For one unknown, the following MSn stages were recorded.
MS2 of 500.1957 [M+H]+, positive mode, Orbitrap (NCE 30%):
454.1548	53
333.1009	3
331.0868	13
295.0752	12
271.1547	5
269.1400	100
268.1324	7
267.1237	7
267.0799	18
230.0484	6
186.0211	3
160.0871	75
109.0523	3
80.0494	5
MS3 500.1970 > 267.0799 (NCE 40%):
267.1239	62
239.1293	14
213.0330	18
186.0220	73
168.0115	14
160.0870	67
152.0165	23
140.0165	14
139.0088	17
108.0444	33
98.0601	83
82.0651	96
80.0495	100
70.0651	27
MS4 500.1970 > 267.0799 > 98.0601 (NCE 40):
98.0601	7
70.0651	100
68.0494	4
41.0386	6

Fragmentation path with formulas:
C24H30N5O5S+ -(C12H15N3O2)-> C12H15N2O3S+ -(C7H7NO2S)-> C5H8NO+
Which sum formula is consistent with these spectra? C24H29N5O5S. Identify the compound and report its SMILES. CCOC(=O)c1c(C)[nH]c(C)c1S(=O)(=O)N1CCC(C(=O)N2CCn3c2nc2ccccc23)CC1.
